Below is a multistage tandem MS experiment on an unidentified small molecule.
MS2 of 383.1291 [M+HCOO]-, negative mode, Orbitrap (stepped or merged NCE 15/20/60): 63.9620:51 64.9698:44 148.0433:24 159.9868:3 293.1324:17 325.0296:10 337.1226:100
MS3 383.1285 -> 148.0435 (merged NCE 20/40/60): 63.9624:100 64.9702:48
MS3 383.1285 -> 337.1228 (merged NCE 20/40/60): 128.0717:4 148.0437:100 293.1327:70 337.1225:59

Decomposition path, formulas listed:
C17H23N2O6S- -(C12H13NO4)-> C5H10NO2S-
C17H23N2O6S- -(CH2O2)-> C16H21N2O4S-
1. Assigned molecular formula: C16H22N2O4S
2. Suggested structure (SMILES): O=C(O)C1CCCN(S(=O)(=O)N(Cc2ccccc2)C2CC2)C1
